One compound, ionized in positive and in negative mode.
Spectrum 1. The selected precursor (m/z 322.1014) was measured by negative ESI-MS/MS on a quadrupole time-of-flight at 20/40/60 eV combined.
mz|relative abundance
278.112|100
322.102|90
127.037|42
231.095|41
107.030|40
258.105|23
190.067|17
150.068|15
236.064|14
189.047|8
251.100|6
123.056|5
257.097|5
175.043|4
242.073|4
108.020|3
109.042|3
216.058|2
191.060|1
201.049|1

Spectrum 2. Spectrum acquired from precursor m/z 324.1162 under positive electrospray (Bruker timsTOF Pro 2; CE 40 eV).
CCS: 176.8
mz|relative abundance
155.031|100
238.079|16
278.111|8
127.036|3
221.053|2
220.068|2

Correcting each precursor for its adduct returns 323.1087 from 322.1014 as [M-H]-, 323.1089 from 324.1162 as [M+H]+.
{"formula": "C15H15F2N3O3", "fragments": "from the [M-H]- precursor, 278.112 C14H14F2N3O-; 258.105 C14H13FN3O-; 236.064 C11H8F2N3O-; 127.037 C7H5F2-; 107.030 C7H4F-", "smiles": "Cc1cc(F)c(C(=O)Nc2cnn(C(C)(C)C(=O)O)c2)cc1F"}
